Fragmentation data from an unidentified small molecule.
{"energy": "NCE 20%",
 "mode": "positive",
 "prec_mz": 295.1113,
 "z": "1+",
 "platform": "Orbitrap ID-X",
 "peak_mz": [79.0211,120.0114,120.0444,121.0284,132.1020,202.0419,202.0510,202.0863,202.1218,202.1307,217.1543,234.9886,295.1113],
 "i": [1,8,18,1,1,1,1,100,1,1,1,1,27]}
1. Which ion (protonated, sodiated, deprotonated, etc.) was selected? [M+H]+
2. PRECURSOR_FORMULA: C14H19N2O3S+
3. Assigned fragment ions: 202.0863 C12H12NO2+; 120.0444 C7H6NO+; 120.0114 C3H6NO2S+
4. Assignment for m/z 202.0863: C12H12NO2+
5. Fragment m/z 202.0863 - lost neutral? C2H7NOS
6. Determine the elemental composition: C14H18N2O3S
7. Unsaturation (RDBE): 7
8. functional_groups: amide; benzene ring
9. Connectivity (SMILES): c1cc(C(=O)N=S(C)(C)=O)ccc1NC(=O)C1CC1C
